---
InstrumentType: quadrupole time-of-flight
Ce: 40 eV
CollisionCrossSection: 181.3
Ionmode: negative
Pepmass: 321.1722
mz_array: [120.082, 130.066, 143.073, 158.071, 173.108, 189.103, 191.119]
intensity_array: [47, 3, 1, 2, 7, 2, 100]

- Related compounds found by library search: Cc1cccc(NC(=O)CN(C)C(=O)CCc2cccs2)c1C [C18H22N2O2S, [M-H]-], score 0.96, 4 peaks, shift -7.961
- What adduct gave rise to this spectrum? [M-H]-
- Possible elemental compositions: C19H22N4O (+0.4 ppm), C15H27FO6 (+1.0 ppm), C13H27ClN4O3 (+7.2 ppm); 24 CHNOPSFCl formulas within 10 ppm
- Which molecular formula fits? C19H22N4O
- Which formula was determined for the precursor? C19H21N4O-
- Annotate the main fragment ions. 191.119 C11H15N2O-; 173.108 C11H13N2-; 120.082 C8H10N-
- Structure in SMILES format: c1cc2cn[nH]c2cc1CN(C)CC(=O)Nc1ccccc1CC
